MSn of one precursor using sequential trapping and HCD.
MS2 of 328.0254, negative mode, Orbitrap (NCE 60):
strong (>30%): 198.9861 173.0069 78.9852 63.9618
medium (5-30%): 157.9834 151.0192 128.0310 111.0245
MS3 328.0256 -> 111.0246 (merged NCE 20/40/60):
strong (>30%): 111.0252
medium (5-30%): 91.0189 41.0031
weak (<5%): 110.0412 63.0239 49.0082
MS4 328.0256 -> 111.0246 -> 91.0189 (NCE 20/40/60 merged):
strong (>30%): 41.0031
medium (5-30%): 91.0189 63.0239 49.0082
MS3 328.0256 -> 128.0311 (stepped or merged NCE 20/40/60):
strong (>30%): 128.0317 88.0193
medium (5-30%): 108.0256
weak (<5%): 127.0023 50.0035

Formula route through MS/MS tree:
C14H9F3NO3S- -(C8H5FO3S)-> C6H4F2N-
{"adduct": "[M-H]-", "formula": "C14H10F3NO3S", "smiles": "O=C(CS(=O)(=O)c1ccc(F)cc1)Nc1ccc(F)cc1F"}
